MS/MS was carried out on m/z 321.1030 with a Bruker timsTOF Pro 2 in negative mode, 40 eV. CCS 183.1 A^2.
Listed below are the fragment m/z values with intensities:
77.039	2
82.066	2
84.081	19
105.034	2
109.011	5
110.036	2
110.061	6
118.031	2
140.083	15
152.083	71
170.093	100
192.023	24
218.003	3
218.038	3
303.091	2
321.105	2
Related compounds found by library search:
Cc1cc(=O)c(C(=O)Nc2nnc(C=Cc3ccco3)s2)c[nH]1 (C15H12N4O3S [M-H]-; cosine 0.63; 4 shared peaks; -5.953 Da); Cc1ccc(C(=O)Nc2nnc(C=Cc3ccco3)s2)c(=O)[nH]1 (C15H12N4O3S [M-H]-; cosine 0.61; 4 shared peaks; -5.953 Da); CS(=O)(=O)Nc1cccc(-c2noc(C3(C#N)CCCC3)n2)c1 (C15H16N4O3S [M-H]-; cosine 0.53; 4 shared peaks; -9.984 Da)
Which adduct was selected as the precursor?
[M-H]-
Possible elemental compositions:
C14H18N4O3S (+1.0 ppm), C16H19ClF4 (-2.7 ppm), C11H19ClF4N2O2 (+9.8 ppm); 60 CHNOPSFCl formulas within 10 ppm
Which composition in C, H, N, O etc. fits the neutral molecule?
C14H18N4O3S
Rings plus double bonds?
8
Deduced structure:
O=C(Nc1nnc(C=Cc2ccco2)s1)N(CCO)C(C)C
